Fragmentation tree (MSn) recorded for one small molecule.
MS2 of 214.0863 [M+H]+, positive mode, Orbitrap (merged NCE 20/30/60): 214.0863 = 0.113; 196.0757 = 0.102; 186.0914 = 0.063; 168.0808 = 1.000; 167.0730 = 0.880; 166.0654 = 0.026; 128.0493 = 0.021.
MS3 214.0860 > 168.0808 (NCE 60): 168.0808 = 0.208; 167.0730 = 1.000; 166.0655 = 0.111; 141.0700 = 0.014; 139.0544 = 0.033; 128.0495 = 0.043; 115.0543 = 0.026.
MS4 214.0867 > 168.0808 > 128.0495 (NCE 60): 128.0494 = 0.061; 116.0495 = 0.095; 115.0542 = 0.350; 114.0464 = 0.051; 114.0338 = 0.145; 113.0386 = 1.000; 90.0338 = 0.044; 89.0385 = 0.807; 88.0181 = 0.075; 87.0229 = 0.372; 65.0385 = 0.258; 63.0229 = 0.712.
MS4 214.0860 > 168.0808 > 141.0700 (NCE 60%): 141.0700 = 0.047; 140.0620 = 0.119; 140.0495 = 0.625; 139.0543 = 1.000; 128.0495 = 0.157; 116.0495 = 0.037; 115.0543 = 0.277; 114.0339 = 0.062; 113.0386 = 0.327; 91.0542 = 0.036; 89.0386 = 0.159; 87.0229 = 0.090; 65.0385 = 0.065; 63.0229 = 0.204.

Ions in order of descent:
C13H12NO2+ -(CH2O2)-> C12H10N+ -(C3H4)-> C9H6N+
C13H12NO2+ -(CH2O2)-> C12H10N+ -(CHN)-> C11H9+
1. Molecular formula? C13H11NO2
2. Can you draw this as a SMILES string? c1(C(=O)O)nc2ccccc2cc1C1CC1
